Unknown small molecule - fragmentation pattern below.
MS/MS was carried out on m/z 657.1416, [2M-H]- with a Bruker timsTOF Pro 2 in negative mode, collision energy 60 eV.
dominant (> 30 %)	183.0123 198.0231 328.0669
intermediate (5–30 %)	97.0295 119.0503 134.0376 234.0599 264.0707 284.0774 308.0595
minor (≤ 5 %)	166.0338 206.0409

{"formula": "C14H16FNO5S", "groups": "carboxylic acid; sulfonamide; benzene ring; pyrrolidine", "smiles": "O=C(O)C(F)C1CCN(S(=O)(=O)c2cccc3c2OCC3)C1"}
